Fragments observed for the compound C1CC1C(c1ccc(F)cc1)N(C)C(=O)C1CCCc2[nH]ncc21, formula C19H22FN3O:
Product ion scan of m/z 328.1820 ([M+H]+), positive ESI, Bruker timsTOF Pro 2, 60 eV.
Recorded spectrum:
MZ | 109.0455 | 134.0531 | 149.0768 | 83.0301 | 128.0628 | 133.0454 | 129.0702 | 147.0613
RA | 1.00 | 0.11 | 0.06 | 0.06 | 0.05 | 0.05 | 0.05 | 0.04
